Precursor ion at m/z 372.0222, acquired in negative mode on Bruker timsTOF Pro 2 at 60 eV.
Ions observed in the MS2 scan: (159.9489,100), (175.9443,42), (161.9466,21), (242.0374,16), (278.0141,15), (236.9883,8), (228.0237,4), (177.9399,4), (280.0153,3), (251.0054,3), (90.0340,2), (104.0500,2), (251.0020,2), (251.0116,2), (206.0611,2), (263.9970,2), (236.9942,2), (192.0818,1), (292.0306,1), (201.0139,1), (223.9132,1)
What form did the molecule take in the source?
[M-H]-
MolecularFormula:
C16H17Cl2NO3S
Enter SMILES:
COc1c(S(=O)(=O)Nc2ccccc2C(C)C)ccc(Cl)c1Cl
